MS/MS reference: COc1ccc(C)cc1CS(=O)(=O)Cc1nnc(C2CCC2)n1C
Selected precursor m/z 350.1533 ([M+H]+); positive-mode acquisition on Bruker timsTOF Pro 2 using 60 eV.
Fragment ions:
{"ms2": [[105.0701,100,"C8H9+"],[122.0717,34,"C6H8N3+"],[79.0540,34,"C6H7+"],[77.0385,28,"C6H5+"],[226.1343,28],[103.0545,23,"C8H7+"],[150.1029,17,"C8H12N3+"],[124.0868,10,"C6H10N3+"],[136.0869,10,"C7H10N3+"],[135.0806,8,"C9H11O+"],[224.1185,6],[97.0639,4],[107.0857,4,"C8H11+"],[91.0544,3,"C7H7+"],[210.1029,3]]}
